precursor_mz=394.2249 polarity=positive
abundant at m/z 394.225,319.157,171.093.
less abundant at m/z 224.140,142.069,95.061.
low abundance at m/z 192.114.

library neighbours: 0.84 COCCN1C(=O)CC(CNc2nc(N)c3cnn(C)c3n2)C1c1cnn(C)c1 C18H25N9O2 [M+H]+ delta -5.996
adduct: [M+H]+
neutral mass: 393.2165
formula: C22H27N5O2
fragments: 319.157 C19H19N4O+; 224.140 C11H18N3O2+; 192.114 C10H14N3O+; 171.093 C11H11N2+; 95.061 C5H7N2+
rdbe: 12
smiles: COCCN1C(=O)CC(CNCc2ccc3ncccc3c2)C1c1cnn(C)c1
instrument: Bruker timsTOF Pro 2
collision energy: 20 eV
ccs: 197.6
